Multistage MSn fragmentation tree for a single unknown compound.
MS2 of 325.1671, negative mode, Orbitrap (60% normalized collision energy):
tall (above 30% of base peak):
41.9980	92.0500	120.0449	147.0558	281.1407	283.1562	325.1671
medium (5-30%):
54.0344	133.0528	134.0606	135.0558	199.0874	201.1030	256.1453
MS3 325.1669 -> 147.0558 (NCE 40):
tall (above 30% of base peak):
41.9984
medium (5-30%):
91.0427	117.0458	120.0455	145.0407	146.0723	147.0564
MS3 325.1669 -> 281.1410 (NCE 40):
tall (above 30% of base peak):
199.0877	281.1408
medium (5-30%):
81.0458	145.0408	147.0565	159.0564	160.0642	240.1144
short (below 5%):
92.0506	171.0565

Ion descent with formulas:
C18H21N4O2- -(C10H14N2O)-> C8H7N2O-
C18H21N4O2- -(C2H4O)-> C16H17N4O-
Which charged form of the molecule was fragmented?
[M-H]-
Give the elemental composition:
C18H22N4O2
Which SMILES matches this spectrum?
N1(C(=O)c2ccc(NC(C)=O)cc2)CCCC(c2cnn(C)c2)C1
